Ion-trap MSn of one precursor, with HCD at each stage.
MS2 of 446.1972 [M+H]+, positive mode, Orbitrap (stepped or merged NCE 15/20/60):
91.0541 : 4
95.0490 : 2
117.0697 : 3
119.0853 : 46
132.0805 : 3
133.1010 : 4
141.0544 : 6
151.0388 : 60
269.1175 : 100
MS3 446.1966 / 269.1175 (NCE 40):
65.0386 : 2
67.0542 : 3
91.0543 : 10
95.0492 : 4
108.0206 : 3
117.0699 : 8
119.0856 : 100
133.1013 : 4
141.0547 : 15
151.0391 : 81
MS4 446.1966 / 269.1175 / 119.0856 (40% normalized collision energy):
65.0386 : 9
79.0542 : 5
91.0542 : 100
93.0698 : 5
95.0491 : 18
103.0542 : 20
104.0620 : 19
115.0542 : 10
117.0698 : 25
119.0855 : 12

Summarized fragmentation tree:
C27H28NO5+, minus C10H11NO2 gives C17H17O3+, minus C8H6O3 gives C9H11+
formula: C27H27NO5
smiles: COc1ccc(C(=O)NC2(C(=O)O)Cc3ccccc3C2)cc1OCCc1cccc(C)c1
